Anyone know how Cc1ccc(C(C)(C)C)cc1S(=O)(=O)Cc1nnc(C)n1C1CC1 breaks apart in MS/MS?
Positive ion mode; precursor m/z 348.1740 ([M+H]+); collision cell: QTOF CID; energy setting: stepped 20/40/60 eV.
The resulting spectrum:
95.0609:4 97.0641:4 110.0717:3[C5H8N3+] 122.0717:74[C6H8N3+] 136.0874:52[C7H10N3+] 152.0823:6 195.0842:4[C11H15OS+] 348.1748:100[C18H26N3O2S+]
Ion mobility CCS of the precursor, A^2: 186.5
